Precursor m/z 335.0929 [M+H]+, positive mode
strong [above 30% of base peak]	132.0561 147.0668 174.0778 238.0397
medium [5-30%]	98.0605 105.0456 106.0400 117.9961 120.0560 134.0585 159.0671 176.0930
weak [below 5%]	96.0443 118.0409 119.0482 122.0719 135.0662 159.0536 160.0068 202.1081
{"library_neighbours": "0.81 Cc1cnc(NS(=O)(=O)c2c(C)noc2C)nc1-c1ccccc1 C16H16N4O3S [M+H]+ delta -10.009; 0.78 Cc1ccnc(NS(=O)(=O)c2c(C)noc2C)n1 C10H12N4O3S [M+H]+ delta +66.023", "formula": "C13H14N6O3S", "fragments": "238.0397 C8H8N5O2S+, 176.0930 C8H10N5+, 174.0778 C8H8N5+, 147.0668 C7H7N4+, 117.9961 C3H4NO2S+", "groups": "sulfonamide; pyrazole; pyrimidine", "smiles": "Cc1noc(C)c1S(=O)(=O)Nc1nccc(-c2cnn(C)c2)n1", "instrument": "Bruker timsTOF Pro 2", "collision_energy": "40 eV", "ccs": "177.0"}
